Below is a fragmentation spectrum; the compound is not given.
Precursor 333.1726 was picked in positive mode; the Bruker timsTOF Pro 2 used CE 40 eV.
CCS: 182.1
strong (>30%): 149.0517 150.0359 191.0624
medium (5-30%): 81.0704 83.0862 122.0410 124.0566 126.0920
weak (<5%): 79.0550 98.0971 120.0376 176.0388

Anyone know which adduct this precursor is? [M+H]+
What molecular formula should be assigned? C17H21FN4O2
Annotation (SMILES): Cc1nc(C(NC(=O)C2CCCC(N)C2)c2ccccc2F)no1
Compound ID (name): 3-amino-N-[(2-fluorophenyl)(5-methyl-1,2,4-oxadiazol-3-yl)methyl]cyclohexane-1-carboxamide
